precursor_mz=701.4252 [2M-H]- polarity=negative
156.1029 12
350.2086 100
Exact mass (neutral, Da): 351.2158
Neutral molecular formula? C18H29N3O4
Identify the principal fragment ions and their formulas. 350.2086 C18H28N3O4-; 156.1029 C8H14NO2-
Assigned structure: CC(C)(C)c1noc(CCCC(=O)N2CCCC(CCC(=O)O)C2)n1
Compound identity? 3-{1-[4-(3-tert-butyl-1,2,4-oxadiazol-5-yl)butanoyl]piperidin-3-yl}propanoic acid
MS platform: Bruker timsTOF Pro 2
Collision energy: 20/40/60 eV combined
CCS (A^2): 269.3
